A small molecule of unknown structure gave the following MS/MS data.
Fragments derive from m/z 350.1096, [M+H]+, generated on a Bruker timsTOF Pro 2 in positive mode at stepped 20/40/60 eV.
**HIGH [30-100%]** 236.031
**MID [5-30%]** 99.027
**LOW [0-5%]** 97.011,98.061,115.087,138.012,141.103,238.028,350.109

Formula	C17H20ClN3OS
Smiles	c1cc(-c2nc(C)c(C(C)NC(=O)C3CCNC3)s2)ccc1Cl
